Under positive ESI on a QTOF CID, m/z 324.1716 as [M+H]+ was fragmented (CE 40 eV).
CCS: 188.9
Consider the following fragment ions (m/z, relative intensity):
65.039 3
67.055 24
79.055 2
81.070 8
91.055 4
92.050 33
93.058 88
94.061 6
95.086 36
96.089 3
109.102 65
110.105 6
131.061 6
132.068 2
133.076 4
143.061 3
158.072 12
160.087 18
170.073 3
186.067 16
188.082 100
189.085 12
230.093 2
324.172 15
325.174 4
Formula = C19H21N3O2
Fragments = 188.082 C10H10N3O+, 109.102 C8H13+, 95.086 C7H11+, 93.058 C6H7N+, 92.050 C6H6N+
Groups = amide, benzene ring
Smiles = O=C(CC1CC2CCC1C2)Nc1ccc(Oc2cnccn2)cc1
